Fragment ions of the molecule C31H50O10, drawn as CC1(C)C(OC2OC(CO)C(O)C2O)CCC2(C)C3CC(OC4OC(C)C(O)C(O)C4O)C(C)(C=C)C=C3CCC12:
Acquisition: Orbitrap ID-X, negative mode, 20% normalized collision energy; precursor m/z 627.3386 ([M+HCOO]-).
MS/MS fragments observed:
44.9978 100 CHO2-
131.0346 18 C5H7O4-
581.3335 8 C31H49O10-
627.3371 43
